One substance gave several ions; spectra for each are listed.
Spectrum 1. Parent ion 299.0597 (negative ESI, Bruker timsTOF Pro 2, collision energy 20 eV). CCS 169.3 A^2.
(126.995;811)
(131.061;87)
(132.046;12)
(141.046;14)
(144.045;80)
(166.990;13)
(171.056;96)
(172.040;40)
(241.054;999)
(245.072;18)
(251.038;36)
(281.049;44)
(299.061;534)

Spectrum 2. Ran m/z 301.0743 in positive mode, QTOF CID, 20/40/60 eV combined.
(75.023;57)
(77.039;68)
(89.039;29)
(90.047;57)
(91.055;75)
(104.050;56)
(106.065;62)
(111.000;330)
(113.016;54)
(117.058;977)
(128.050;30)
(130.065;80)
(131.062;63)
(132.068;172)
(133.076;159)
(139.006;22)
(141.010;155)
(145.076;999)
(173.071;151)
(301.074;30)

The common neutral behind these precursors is 300.0670 from 299.0597 as [M-H]-, 300.0670 from 301.0743 as [M+H]+.
formula: C16H13ClN2O2
fragments: from the [M+H]+ precursor, 145.076 C9H9N2+, 133.076 C8H9N2+, 132.068 C8H8N2+, 117.058 C8H7N+, 111.000 C6H4Cl+
smiles: N#CCc1ccccc1NC(=O)COc1cccc(Cl)c1
name: 2-(3-chlorophenoxy)-N-[2-(cyanomethyl)phenyl]acetamide
